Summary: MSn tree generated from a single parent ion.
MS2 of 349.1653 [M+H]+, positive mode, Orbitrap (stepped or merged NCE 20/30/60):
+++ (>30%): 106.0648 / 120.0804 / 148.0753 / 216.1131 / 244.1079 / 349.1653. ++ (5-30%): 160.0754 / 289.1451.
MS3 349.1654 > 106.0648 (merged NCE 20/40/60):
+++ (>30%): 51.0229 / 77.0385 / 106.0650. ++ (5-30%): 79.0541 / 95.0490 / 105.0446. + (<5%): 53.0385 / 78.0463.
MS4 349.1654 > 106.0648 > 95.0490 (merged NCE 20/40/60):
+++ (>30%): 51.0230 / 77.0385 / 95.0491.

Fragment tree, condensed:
C20H21N4O2+ -(C13H13N3O2)-> C7H8N+
Question: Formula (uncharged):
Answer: C20H20N4O2
Question: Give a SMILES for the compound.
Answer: CN(C)c1cccc(-c2nc(C3CC(=O)N(c4ccccc4)C3)no2)c1
